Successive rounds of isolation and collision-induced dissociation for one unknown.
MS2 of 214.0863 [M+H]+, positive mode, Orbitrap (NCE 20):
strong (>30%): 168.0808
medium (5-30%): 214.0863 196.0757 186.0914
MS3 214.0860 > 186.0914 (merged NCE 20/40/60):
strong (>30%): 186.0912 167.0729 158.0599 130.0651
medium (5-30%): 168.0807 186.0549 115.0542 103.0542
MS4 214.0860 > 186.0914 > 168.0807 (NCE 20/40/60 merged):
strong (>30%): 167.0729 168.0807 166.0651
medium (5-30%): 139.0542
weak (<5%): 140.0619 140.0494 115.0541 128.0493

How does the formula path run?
C13H12NO2+ -(CO)-> C12H12NO+ -(H2O)-> C12H10N+
Formula: C13H11NO2. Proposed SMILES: O=C(O)c1nc2ccccc2cc1C1CC1.
